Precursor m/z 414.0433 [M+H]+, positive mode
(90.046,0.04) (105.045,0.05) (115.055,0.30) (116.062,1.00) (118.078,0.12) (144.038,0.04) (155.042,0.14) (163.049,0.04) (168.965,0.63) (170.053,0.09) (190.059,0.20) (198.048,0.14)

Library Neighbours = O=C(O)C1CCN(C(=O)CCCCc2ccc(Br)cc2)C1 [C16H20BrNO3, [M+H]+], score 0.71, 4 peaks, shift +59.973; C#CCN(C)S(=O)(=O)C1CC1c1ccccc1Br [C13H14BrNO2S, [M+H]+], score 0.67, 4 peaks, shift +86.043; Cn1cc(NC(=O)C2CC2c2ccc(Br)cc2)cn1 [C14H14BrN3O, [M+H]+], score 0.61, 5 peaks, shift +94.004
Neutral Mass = 413.0351
Formula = C17H15BrF3N3O
Fragments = 198.048 C8H6F2N3O+; 190.059 C7H7F3N3+; 170.053 C7H6F2N3+; 168.965 C7H6Br+; 155.042 C7H5F2N2+
Smiles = O=C(N1CCc2[nH]nc(C(F)(F)F)c2C1)C1(c2ccc(Br)cc2)CC1
Instrument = Bruker timsTOF Pro 2
Collision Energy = 60 eV
Ccs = 179.9
